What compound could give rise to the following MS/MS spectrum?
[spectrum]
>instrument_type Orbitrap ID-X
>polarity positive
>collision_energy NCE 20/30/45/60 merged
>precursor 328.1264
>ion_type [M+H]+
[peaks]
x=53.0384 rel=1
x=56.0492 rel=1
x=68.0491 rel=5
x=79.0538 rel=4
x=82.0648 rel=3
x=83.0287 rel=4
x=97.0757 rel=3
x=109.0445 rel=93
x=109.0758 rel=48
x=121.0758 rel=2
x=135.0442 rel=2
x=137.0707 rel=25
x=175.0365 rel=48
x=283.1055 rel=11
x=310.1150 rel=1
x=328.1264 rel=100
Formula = C15H16F3N3O2
Smiles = Cc1cc(C)n(CC(=O)NCc2ccccc2OC(F)(F)F)n1
